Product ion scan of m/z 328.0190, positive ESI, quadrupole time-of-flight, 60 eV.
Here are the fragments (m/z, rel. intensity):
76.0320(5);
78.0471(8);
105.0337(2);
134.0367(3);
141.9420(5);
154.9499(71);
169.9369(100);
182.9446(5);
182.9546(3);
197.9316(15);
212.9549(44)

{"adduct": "[M+H]+", "neutral_mass": "327.0106", "precursor_ion": "C13H15BrNO4+", "fragments": "212.9549 C8H6BrO2+; 197.9316 C7H3BrO2+; 169.9369 C6H3BrO+; 154.9499 C6H4Br+; 78.0471 C6H6+", "diagnostic_ions": "105.0337 = benzoyl", "formula": "C13H14BrNO4", "rdbe": "7", "groups": "carboxylic acid, amide, methoxy, benzene ring, pyrrolidine, aryl bromide", "smiles": "COc1cc(Br)ccc1C(=O)N1CCC(C(=O)O)C1"}
